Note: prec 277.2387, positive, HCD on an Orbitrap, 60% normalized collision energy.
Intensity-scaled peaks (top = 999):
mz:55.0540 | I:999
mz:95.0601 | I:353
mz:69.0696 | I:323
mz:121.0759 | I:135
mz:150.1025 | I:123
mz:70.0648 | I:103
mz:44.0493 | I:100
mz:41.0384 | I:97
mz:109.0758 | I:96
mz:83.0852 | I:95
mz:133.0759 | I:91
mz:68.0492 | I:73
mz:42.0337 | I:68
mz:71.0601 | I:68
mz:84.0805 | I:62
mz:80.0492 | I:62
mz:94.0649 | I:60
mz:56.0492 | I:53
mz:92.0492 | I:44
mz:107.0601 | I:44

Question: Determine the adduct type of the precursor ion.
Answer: [M+H]+
Question: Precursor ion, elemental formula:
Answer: C16H29N4+
Question: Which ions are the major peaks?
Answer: 150.1025 C8H12N3+; 121.0759 C7H9N2+; 95.0601 C5H7N2+; 70.0648 C4H8N+; 69.0696 C5H9+; 55.0540 C4H7+; 44.0493 C2H6N+; 41.0384 C3H5+
Question: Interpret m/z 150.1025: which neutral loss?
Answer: C8H17N
Question: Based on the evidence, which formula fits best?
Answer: C16H28N4
Question: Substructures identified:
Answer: primary amine; tertiary amine; pyrrolidine; pyrazole
Question: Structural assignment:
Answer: n1cc(C2CN(CCC(C)(C)C3CC3)CC2N)cn1C
